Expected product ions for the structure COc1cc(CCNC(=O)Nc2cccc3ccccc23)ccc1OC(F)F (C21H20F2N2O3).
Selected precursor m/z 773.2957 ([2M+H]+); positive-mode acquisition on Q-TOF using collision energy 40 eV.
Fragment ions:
144.0811 7
154.0663 6
174.0718 16
190.0504 5
218.0992 57
330.1127 4
347.1392 82
387.1520 100
Ion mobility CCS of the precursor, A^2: 262.3
